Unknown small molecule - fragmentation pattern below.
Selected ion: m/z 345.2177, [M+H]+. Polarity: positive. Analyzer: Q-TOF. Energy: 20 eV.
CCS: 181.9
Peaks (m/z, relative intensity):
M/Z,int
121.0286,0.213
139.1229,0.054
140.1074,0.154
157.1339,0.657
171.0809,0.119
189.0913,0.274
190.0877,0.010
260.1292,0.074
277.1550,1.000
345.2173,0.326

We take [M+H]+, so the intact neutral weighs 345.2177 - 1.0073 = 344.2104 Da.
We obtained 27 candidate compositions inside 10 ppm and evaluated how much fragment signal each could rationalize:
C13H28N8OS -0.7 ppm, 87%
C11H30FN6O3P +0.9 ppm, 83%
C20H28N2O3 +1.3 ppm, 100%
C10H26F2N8O3 +2.4 ppm, 83%
C15H29ClN6O +3.7 ppm, 92%
Most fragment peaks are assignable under C20H28N2O3, so it is kept (+1.3 ppm, RDBE 8).
Given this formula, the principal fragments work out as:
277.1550 C15H21N2O3+, loss of C5H8
260.1292 C15H18NO3+, loss of C5H11N
189.0913 C12H13O2+, loss of C8H16N2O
171.0809 C12H11O+, loss of C8H18N2O2
157.1339 C8H17N2O+, loss of C12H12O2
140.1074 C8H14NO+, loss of C12H15NO2
139.1229 C8H15N2+, loss of C12H14O3
121.0286 C7H5O2+, loss of C13H24N2O
Identified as NC(=O)CCC1CCCN(C(=O)c2ccccc2OC2CCCC2)C1 (molecular formula C20H28N2O3).
